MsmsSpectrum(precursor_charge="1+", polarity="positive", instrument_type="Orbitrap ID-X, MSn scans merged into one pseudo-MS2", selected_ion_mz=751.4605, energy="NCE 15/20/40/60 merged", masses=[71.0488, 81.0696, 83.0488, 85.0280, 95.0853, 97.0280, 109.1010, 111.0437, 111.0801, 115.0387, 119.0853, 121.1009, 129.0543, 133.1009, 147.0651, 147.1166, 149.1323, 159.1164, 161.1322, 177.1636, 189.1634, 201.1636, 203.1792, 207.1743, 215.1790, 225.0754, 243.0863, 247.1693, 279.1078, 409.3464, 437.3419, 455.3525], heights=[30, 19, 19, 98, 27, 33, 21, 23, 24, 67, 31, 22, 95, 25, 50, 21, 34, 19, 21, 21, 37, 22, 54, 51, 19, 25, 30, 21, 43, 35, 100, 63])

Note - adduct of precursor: [M+H]+. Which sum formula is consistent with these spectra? C41H66O12. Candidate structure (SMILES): CC1OC(OC2C(OC3CCC4(C)C(CCC5(C)C4CC=C4C6CC(C)(C)CCC6(C(=O)O)CCC45C)C3(C)CO)OCC(O)C2O)C(O)C(O)C1O. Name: alpha-Hederin. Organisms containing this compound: Hedera helix, Kalopanax septemlobus and 25 more.
